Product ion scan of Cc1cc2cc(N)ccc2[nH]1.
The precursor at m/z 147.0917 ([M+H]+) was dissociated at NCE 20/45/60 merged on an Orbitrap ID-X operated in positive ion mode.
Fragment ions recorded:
mz,intensity
77.038,5
103.054,17
104.049,6
105.057,6
130.065,12
131.060,8
131.073,2
132.068,58
145.076,2
146.084,2
147.092,100
